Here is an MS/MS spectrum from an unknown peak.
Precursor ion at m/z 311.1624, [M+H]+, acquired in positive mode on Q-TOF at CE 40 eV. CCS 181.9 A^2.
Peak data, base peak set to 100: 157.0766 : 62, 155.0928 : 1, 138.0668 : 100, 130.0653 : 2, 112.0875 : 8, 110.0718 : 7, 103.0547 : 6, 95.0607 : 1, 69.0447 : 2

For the [M+H]+ case the neutral comes to 311.1624 - 1.0073 = 310.1551 Da.
Candidates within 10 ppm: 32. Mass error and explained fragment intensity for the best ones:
C13H19FN6O2 -0.7 ppm, 100%
C8H20ClFN10 +2.0 ppm, 97%
C14H23N4O2P -2.4 ppm, 100%
C16H18N6O +2.9 ppm, 100%
C13H22N6OS -7.9 ppm, 100%
Rather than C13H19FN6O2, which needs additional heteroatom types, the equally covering C16H18N6O is selected (+2.9 ppm, RDBE 11).
Fragment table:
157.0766 C10H9N2+, loss of C6H10N4O
138.0668 C6H8N3O+, loss of C10H11N3
112.0875 C5H10N3+, loss of C11H9N3O
110.0718 C5H8N3+, loss of C11H11N3O
Observed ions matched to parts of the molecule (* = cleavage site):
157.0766 *Cc1ncc(-c2ccccc2)[nH]1
138.0668 *C(=O)Nc1cc(C)n(C)n1
112.0875 *Nc1cc(C)n(C)n1
110.0718 *Nc1cc(C)n(C)n1
Hence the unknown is Cc1cc(NC(=O)NCc2ncc(-c3ccccc3)[nH]2)nn1C, corresponding to C16H18N6O.
